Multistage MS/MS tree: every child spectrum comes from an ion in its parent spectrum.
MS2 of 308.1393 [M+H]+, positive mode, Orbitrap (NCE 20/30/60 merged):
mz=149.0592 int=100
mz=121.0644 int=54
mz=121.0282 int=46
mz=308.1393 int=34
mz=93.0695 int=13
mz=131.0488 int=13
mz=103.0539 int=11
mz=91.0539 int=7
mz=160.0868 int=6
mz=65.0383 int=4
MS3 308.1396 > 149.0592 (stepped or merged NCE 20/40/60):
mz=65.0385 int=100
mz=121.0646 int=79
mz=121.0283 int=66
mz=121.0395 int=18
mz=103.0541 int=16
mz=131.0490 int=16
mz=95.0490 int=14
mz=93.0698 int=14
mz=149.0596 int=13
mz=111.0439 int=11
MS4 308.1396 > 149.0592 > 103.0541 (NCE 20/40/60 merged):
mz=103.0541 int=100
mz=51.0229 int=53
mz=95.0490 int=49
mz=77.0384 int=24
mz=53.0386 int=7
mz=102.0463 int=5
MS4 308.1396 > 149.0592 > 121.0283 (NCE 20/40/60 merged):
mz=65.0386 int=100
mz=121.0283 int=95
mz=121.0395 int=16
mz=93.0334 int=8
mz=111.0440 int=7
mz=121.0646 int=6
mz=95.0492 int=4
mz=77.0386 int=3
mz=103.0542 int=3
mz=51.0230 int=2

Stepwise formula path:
C18H18N3O2+ -(C9H9N3)-> C9H9O2+ -(CH2O2)-> C8H7+
C18H18N3O2+ -(C9H9N3)-> C9H9O2+ -(C2H4)-> C7H5O2+
{"formula": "C18H17N3O2", "smiles": "CCOc1ccccc1C(=O)Nc1ccc(-c2ccn[nH]2)cc1"}
